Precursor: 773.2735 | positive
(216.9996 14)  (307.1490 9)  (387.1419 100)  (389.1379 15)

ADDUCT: [2M+H]+
FORMULA: C17H26N2O4S2
RDBE: 6
INSTRUMENT: Bruker timsTOF Pro 2
COLLISION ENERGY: 40 eV
CCS: 255.3
